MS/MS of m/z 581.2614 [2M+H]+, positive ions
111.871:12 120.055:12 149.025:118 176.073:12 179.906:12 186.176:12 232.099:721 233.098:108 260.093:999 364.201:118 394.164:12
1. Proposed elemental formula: C15H18N2O4
2. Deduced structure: CNC(=O)C1CCCCN1C(=O)c1ccc(C(=O)O)cc1
3. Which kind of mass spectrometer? Bruker timsTOF Pro 2
4. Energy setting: 40 eV
5. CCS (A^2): 236.5
